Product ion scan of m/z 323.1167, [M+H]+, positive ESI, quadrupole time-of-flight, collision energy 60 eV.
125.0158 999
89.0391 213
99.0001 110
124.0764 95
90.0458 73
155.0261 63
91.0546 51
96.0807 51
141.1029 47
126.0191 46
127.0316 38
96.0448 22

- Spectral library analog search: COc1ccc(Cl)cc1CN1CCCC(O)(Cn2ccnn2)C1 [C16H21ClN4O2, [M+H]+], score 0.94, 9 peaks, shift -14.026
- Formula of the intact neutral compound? C16H19ClN2O3
- Write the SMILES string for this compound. COc1ccc(Cl)cc1CC(=O)N1CCCC2C(=O)NCC21
